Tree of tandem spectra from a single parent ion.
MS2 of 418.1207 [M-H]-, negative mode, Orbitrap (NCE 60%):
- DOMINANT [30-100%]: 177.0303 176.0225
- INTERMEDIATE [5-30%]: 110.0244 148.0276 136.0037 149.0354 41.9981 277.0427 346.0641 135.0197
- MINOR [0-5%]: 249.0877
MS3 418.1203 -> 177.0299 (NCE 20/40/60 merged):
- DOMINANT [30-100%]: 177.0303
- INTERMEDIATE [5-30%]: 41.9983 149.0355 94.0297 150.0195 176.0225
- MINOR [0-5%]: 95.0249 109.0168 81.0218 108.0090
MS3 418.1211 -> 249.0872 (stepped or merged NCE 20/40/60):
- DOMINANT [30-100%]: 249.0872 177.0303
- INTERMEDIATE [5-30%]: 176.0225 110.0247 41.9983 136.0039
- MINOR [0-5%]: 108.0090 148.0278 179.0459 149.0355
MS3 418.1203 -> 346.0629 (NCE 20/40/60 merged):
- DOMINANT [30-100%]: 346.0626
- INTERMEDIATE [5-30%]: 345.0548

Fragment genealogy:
C20H18F2N3O5- -(C12H13F2NO2)-> C8H5N2O3-
C20H18F2N3O5- -(C8H5F2NO)-> C12H13N2O4-
C20H18F2N3O5- -(CH9FO2)-> C19H9FN3O3-
Top-ranked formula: C20H19F2N3O5. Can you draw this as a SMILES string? CC1CCOC2Cn3cc(C(=O)NCc4ccc(F)cc4F)c(=O)c(O)c3C(=O)N12. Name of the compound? Dolutegravir.
